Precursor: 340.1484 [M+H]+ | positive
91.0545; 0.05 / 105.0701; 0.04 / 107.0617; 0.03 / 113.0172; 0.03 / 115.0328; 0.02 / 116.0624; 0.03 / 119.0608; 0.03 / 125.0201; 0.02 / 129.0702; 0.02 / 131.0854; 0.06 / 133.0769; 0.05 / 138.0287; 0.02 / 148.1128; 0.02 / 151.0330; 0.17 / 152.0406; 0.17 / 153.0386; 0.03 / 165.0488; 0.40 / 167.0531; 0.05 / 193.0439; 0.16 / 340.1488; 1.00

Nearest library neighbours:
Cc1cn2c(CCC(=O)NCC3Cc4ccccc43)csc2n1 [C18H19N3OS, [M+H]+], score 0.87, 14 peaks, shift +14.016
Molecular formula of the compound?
C19H21N3OS
Precursor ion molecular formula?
C19H22N3OS+
Degrees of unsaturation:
11
Identify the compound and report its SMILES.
C1(NC(=O)CCc2csc3nc(C)cn23)CC1c1ccccc1C
Identity:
3-{6-methylimidazo[2,1-b][1,3]thiazol-3-yl}-N-[2-(2-methylphenyl)cyclopropyl]propanamide
Instrument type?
Bruker timsTOF Pro 2
Energy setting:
stepped 20/40/60 eV
Collision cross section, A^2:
182.2
